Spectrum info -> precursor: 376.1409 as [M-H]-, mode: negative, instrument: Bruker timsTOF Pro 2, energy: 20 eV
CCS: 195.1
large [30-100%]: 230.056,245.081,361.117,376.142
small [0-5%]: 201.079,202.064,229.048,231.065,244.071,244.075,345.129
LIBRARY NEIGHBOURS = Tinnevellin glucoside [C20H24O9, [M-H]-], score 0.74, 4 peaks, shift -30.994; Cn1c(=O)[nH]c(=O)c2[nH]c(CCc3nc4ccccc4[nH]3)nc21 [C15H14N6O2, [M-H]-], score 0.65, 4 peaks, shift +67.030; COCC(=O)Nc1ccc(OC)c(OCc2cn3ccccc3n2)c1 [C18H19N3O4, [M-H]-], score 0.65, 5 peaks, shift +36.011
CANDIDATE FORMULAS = C13H29Cl2N3O5 (-0.7 ppm), C20H19N5O3 (-1.6 ppm), C14H25Cl2N7O (-4.2 ppm); 93 CHNOPSFCl formulas within 10 ppm
FORMULA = C20H19N5O3
FRAGMENTS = 361.117 C19H15N5O3-; 230.056 C11H8N3O3-
SMILES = COc1ccc(NC(=O)c2cnn(C)c2)cc1OCc1cn2ccccc2n1
